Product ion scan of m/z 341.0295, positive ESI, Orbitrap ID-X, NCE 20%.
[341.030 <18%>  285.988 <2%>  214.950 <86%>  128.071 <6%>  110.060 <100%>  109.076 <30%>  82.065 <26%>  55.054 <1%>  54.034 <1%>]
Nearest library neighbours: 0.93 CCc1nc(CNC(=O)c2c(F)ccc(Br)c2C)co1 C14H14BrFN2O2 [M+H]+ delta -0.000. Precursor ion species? [M+H]+. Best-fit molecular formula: C14H14BrFN2O2. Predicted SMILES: C(NC(=O)c1cc(F)cc(Br)c1C)c1coc(CC)n1.
